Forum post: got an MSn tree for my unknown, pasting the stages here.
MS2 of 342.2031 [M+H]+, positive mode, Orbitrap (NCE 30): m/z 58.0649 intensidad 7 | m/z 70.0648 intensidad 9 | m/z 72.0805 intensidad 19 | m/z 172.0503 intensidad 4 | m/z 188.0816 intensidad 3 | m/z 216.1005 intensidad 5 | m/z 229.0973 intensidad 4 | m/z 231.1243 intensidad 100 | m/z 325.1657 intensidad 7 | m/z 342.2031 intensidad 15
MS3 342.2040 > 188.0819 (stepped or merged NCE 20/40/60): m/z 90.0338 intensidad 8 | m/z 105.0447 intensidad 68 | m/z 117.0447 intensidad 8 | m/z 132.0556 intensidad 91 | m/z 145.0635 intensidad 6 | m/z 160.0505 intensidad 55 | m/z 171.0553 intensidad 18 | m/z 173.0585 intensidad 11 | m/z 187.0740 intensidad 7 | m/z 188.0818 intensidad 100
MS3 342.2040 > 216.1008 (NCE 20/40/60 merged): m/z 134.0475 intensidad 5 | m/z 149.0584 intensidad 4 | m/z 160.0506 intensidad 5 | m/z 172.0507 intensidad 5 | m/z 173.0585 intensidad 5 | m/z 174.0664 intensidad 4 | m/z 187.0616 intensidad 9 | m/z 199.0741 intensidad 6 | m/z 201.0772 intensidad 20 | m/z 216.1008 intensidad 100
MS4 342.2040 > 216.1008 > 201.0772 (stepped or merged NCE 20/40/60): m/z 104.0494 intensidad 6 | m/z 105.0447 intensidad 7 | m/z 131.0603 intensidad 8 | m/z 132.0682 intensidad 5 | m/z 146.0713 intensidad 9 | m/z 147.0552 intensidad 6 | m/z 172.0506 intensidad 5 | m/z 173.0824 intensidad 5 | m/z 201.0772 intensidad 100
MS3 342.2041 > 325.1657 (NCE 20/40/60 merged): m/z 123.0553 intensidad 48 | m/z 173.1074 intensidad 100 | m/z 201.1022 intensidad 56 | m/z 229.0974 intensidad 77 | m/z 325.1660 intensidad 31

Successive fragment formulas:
C17H24N7O+ -(C7H14N4)-> C10H10N3O+
C17H24N7O+ -(C6H12N3)-> C11H12N4O+ -(CH3)-> C10H9N4O+
C17H24N7O+ -(CH5)-> C16H19N7O+
formula	C17H23N7O
smiles	CC(C)c1n[nH]c(CN2CCN(c3cccc4[nH]c(=O)[nH]c34)CC2)n1
